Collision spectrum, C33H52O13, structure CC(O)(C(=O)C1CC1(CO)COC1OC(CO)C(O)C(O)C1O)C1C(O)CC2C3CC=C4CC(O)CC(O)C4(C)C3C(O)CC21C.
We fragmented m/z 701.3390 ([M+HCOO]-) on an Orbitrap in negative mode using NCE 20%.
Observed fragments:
71.014 28 C3H3O2-
89.024 32 C3H5O3-
101.024 21 C4H5O3-
111.045 33 C6H7O2-
129.055 43 C6H9O3-
143.034 23 C6H7O4-
161.045 75 C6H9O5-
179.056 100 C6H11O6-
291.107 62 C12H19O8-
637.323 61 C33H49O12-
655.334 71 C33H51O13-
